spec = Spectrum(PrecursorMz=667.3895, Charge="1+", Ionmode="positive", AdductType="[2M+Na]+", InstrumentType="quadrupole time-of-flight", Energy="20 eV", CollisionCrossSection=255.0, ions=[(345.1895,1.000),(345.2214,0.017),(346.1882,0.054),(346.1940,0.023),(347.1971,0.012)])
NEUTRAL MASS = 322.2005
FORMULA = C16H26N4O3
FRAGMENTS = 345.1895 C16H26N4NaO3+
